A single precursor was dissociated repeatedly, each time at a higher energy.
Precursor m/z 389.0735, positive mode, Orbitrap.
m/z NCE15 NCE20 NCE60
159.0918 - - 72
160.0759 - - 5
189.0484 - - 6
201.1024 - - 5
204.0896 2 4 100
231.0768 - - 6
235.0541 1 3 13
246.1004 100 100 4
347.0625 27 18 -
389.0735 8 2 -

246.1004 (C13H14N2O3+) rules the low-energy spectrum, and 204.0896 (C11H12N2O2+) rules the high-energy one.
Adduct	[M+H]+
Fragments	347.0625 C17H16ClN2O2S+; 246.1004 C13H14N2O3+; 204.0896 C11H12N2O2+; 159.0918 C10H11N2+
Formula	C19H17ClN2O3S
Smiles	CC(=O)Nc1cccc2c1c(Sc1ccc(Cl)cc1)c(C)n2CC(=O)O
